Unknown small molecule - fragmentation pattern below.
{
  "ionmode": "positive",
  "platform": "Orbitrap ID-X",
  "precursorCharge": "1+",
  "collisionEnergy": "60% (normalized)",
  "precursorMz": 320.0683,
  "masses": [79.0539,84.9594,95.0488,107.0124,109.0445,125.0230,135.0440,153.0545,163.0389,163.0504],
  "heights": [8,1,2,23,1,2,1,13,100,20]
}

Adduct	[M+H]+
Formula	C16H14ClNO4
Groups	amide; methoxy; benzene ring; aryl chloride
Name	N-(5-chloro-2-methoxyphenyl)-2,3-dihydro-1,4-benzodioxine-6-carboxamide
Smiles	COc1ccc(Cl)cc1NC(=O)c1ccc2c(c1)OCCO2
